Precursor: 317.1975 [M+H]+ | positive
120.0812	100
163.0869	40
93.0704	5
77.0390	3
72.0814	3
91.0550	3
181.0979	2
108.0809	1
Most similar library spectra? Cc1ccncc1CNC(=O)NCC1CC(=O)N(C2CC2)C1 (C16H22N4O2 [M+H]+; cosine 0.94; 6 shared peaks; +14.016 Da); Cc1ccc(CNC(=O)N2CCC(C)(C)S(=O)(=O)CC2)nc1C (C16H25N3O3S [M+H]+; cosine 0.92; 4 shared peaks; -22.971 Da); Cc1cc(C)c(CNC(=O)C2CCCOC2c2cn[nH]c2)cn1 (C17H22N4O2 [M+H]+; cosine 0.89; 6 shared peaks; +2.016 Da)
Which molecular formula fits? C17H24N4O2
Can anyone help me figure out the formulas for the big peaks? 163.0869 C9H11N2O+; 120.0812 C8H10N+; 93.0704 C7H9+
Which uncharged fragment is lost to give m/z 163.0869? C8H14N2O
Structure, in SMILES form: Cc1cc(C)c(CNC(=O)NCC2CC(=O)N(C3CC3)C2)cn1
Instrument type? Bruker timsTOF Pro 2
Which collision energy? 40 eV
CCS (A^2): 171.7
